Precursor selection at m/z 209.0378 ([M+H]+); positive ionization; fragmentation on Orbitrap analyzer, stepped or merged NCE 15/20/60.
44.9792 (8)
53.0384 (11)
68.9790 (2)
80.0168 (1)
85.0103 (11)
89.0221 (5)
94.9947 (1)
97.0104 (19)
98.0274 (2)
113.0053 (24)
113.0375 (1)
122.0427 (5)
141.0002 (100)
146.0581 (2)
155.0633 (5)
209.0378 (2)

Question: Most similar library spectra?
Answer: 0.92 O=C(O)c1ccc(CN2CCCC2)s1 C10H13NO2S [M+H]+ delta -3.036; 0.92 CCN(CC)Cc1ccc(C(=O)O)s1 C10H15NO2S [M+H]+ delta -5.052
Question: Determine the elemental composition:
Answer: C9H8N2O2S
Question: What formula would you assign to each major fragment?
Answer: 141.0002 C6H5O2S+, 113.0053 C5H5OS+, 97.0104 C5H5S+, 85.0103 C4H5S+
Question: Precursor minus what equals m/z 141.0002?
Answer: C3H4N2
Question: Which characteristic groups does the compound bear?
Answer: carboxylic acid; thiophene; pyrazole
Question: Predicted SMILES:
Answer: O=C(O)c1ccc(Cn2cccn2)s1
